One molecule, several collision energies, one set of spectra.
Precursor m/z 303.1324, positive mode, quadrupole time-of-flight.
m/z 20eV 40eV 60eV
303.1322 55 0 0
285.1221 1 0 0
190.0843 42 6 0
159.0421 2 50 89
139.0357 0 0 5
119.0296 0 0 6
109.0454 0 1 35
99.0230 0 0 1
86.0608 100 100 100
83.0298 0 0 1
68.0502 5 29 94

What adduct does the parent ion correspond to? [M+H]+
Annotated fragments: 190.0843 C9H11F3N+; 159.0421 C8H6F3+; 86.0608 C4H8NO+; 68.0502 C4H6N+
Molecular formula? C14H17F3N2O2
Putative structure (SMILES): CN(Cc1cccc(C(F)(F)F)c1)C(=O)C1CC(O)CN1
